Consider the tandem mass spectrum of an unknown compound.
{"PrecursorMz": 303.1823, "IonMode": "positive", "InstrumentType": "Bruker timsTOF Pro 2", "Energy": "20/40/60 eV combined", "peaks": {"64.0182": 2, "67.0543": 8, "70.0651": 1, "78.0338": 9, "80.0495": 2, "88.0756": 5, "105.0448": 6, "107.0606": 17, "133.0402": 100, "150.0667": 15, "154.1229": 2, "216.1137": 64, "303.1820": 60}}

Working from [M+H]+: M = 303.1823 - 1.0073 = 302.1750 Da.
10 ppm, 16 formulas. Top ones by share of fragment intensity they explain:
C16H22N4O2 +2.5 ppm, 100%
C11H23ClN8 +5.3 ppm, 94%
C9H19FN10O +7.6 ppm, 57%
In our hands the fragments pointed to C16H22N4O2: +2.5 ppm, RDBE 8.
Assigned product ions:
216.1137 C12H14N3O+, loss of C4H9NO
150.0667 C7H8N3O+, loss of C9H15NO
133.0402 C7H5N2O+, loss of C9H18N2O
107.0606 C6H7N2+, loss of C10H16N2O2
78.0338 C5H4N+, loss of C11H19N3O2
What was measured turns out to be Cn1c(C#N)ccc1C(=O)NC1CCCC1N1CCC(O)C1, i.e. C16H22N4O2.
